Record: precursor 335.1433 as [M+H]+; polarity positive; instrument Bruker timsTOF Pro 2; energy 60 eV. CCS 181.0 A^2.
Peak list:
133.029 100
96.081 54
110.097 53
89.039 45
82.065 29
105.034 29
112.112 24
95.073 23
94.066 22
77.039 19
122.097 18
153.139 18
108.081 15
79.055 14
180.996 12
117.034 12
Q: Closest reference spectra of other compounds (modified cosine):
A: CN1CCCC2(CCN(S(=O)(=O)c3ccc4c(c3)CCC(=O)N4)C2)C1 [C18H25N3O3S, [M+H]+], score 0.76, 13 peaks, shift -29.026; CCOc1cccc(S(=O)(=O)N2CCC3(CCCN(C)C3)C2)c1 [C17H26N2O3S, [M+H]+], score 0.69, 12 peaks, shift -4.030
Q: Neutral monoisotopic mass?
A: 334.1351
Q: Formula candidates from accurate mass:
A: C15H16F2N6O (+2.0 ppm), C17H22N2O3S (+2.7 ppm), C18H23O4P (+7.9 ppm), C8H21F2N6O4P (+9.1 ppm); 62 CHNOPSFCl formulas within 10 ppm
Q: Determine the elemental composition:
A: C17H22N2O3S
Q: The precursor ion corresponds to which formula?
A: C17H23N2O3S+
Q: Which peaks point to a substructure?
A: 77.039 = phenyl
Q: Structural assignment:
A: CN1CCCC2(CCN(S(=O)(=O)c3cc4ccccc4o3)C2)C1
